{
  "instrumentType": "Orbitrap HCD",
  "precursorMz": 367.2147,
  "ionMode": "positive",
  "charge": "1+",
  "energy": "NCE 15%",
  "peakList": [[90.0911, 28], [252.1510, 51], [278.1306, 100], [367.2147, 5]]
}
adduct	[M+H]+
neutral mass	366.2067
formula	C18H27FN4O3
smiles	CC(=O)N1CCCN(c2ccc(F)cc2NC(=O)NC(C)(C)CO)CC1
